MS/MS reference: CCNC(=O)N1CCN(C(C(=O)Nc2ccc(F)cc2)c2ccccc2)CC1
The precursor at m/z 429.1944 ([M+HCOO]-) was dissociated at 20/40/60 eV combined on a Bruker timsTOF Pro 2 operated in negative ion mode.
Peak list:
HIGH [over 30%]:
312.1524 [C18H19FN3O-] / 383.1883 [C21H24FN4O2-]
